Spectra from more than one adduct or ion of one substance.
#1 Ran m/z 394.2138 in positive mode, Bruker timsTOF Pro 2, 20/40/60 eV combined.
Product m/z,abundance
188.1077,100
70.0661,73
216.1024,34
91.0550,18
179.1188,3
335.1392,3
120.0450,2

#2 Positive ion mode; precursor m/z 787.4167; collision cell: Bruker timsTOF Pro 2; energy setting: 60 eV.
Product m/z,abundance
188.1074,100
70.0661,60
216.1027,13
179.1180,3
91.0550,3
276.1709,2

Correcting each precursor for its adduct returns 393.2065 from 394.2138 as [M+H]+, 393.2047 from 787.4167 as [2M+H]+.
- Give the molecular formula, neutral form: C23H27N3O3
- Label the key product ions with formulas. from the [M+H]+ precursor, 216.1024 C13H14NO2+; 188.1077 C12H14NO+; 91.0550 C7H7+; 70.0661 C4H8N+
- Structure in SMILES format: CC(C)NC(=O)c1ccc(NC(=O)C2CCCN2C(=O)Cc2ccccc2)cc1
